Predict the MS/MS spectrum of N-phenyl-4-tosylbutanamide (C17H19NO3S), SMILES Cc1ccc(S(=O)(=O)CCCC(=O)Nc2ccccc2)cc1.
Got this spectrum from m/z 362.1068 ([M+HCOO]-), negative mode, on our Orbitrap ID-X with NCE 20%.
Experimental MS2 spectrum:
s, above 30% of base peak	155.0163
m, 5-30%	44.9976 316.1001
